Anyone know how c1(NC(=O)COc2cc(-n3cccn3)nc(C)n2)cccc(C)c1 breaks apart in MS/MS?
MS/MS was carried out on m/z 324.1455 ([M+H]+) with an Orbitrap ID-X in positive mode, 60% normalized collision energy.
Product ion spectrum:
<peaks>
(69.0444, 456)
(80.0127, 469)
(81.0444, 1000)
(91.0539, 94)
(93.0695, 179)
(109.0393, 154)
(118.0397, 164)
(120.0804, 784)
(148.0503, 460)
(159.0664, 399)
(177.0770, 303)
(189.0771, 66)
</peaks>
